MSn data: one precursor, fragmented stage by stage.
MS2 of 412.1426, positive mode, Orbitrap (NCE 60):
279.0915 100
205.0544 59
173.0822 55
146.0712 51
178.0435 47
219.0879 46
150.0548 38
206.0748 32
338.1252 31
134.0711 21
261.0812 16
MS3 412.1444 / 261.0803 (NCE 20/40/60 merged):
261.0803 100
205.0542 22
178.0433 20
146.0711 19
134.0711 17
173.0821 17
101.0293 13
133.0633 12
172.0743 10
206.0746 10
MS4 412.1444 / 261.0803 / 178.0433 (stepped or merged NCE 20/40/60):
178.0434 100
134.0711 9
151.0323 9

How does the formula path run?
C20H22N5O3S+, minus C8H9NO2 gives C12H13N4OS+
ADDUCT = [M+H]+
FORMULA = C20H21N5O3S
SMILES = Cc1cn2nc(C(=O)Nc3ccc4c(c3)OCCO4)cc2c(N2CCSCC2)n1
NAME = N-(2,3-dihydro-1,4-benzodioxin-6-yl)-6-methyl-4-(thiomorpholin-4-yl)pyrazolo[1,5-a]pyrazine-2-carboxamide
